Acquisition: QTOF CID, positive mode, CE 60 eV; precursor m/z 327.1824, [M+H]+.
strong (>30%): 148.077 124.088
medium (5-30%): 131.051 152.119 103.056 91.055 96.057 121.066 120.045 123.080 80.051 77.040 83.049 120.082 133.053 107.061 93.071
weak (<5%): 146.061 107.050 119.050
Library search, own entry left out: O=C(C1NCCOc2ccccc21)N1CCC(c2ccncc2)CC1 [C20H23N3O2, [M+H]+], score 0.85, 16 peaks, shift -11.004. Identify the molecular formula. C18H22N4O2. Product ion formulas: 152.119 C8H14N3+; 148.077 C9H10NO+; 131.051 C9H7O+; 124.088 C6H10N3+; 103.056 C8H7+. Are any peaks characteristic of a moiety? 91.055 = benzyl/tropylium; 77.040 = phenyl. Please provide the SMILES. CCn1nc(NC(=O)C2NCCOc3ccccc32)cc1C1CC1.
